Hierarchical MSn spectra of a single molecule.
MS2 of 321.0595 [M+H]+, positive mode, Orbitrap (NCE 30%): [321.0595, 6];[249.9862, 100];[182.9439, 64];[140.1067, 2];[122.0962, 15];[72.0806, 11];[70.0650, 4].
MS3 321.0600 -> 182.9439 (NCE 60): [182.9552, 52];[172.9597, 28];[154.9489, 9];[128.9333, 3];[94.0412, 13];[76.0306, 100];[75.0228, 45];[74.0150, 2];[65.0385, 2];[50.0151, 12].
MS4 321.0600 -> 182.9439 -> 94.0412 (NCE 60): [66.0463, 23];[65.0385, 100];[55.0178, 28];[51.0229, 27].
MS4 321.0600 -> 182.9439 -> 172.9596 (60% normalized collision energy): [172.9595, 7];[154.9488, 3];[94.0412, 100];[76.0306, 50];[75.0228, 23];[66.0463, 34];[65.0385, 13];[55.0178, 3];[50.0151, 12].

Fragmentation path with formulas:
C15H18BrN2O+ -(C8H14N2)-> C7H4BrO+
Anyone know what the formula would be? C15H17BrN2O. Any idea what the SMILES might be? O=C(NCC#CCN1CCCC1)c1ccc(Br)cc1.
